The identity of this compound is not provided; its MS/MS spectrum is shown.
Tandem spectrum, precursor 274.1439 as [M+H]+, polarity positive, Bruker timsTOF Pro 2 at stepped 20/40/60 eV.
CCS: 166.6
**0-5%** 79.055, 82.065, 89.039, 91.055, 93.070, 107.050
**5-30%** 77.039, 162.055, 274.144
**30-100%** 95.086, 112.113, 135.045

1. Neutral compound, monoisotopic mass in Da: 273.1365
2. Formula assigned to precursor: C16H20NO3+
3. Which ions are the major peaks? 162.055 C9H8NO2+, 135.045 C8H7O2+, 112.113 C7H14N+, 107.050 C7H7O+, 95.086 C7H11+, 89.039 C7H5+, 79.055 C6H7+, 77.039 C6H5+
4. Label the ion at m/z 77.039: C6H5+
5. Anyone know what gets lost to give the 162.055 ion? C7H12O
6. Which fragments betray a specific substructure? 91.055 = benzyl/tropylium; 77.039 = phenyl
7. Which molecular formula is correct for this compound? C16H19NO3
8. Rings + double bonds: 8
9. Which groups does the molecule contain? carboxylic acid, amide, benzene ring
10. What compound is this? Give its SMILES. O=C(Cc1cccc(C(=O)O)c1)NCC1(C2CC2)CC1
